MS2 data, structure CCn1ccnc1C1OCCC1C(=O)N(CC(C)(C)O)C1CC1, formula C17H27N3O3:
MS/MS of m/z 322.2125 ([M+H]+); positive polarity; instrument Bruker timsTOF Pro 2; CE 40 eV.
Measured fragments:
m/z | интенсивность | отнесение
---: | ---: | ---:
97.0302 | 37 | C5H5O2+
110.0972 | 4 | C7H12N+
112.1131 | 15 | C7H14N+
119.0613 | 3 | C7H7N2+
123.0561 | 10 | C6H7N2O+
125.0719 | 25 | C6H9N2O+
147.0924 | 7 | C9H11N2+
149.1079 | 7 | C9H13N2+
162.0802 | 4 | C9H10N2O+
163.0875 | 13 | C9H11N2O+
165.1032 | 5 | C9H13N2O+
167.1188 | 12 | C9H15N2O+
175.0875 | 19 | C10H11N2O+
193.0981 | 100 | C10H13N2O2+
208.1342 | 53 | C12H18NO2+
211.1087 | 13 | 
